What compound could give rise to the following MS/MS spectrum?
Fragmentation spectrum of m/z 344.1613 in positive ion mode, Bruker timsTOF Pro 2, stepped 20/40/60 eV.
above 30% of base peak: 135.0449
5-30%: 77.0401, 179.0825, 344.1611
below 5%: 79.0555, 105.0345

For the [M+H]+ case the neutral comes to 344.1613 - 1.0073 = 343.1540 Da.
Got 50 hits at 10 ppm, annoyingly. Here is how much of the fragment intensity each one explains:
C11H21N9O2S +0.4 ppm, 100%
C15H22FN3O5 -0.9 ppm, 100%
C18H21N3O4 +2.4 ppm, 100%
Tied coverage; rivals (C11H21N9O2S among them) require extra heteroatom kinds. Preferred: C18H21N3O4, +2.4 ppm, RDBE 10.
Assigned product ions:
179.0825 C9H11N2O2+, loss of C9H11NO2
135.0449 C8H7O2+, loss of C10H15N3O2; methylenedioxybenzyl or methoxybenzoyl
105.0345 C7H5O+, loss of C11H17N3O3
77.0401 C6H5+, loss of C12H17N3O4; phenyl
Cleavage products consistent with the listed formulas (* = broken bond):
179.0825 *C(=O)C1CCOC1c1nccn1C
135.0449 *Cc1ccc2c(c1)OCO2
Conclusion: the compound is CN(Cc1ccc2c(c1)OCO2)C(=O)C1CCOC1c1nccn1C, formula C18H21N3O4.
